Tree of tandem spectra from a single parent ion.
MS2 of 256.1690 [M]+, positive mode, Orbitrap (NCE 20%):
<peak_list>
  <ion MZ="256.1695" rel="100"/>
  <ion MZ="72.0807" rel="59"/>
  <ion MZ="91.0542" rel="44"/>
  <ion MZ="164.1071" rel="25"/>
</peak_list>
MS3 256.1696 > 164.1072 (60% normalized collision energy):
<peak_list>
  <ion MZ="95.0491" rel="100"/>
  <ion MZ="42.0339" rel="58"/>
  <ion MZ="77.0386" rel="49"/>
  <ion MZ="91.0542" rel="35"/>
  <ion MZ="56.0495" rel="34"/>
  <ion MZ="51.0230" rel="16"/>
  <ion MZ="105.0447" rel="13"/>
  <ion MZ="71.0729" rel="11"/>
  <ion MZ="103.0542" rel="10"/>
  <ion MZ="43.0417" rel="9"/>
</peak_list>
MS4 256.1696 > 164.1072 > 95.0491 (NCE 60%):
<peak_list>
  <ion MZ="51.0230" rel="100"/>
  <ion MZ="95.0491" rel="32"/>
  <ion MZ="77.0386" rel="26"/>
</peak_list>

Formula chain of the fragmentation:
C17H22NO+ -(C7H8)-> C10H14NO+ -(C4H7N)-> C6H7O+
Based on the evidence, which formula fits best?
C17H22NO+
Chemical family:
Benzene and substituted derivatives / Phenylmethylamines
Write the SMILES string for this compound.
C[N+](C)(CCOc1ccccc1)Cc1ccccc1
Name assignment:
Bephenium
